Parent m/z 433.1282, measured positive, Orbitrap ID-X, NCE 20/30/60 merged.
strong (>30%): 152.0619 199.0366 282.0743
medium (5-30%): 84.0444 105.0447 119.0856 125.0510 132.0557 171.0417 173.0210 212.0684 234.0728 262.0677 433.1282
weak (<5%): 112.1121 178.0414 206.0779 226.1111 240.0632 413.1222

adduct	[M+H]+
candidate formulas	C21H16F4N4O2 (0.0 ppm), C13H26ClF4N2O5P (+1.2 ppm), C17H24N2O9S (+1.6 ppm), C26H24O2S2 (-2.0 ppm), C11H22F5N4O6P (+2.8 ppm); 131 CHNOPSFCl formulas within 5 ppm
formula	C21H16F4N4O2
class	Benzene and substituted derivatives / Trifluoromethylbenzenes
smiles	CC1=C(C(=O)Nc2cc3cn[nH]c3cc2F)C(c2ccc(C(F)(F)F)cc2)CC(=O)N1
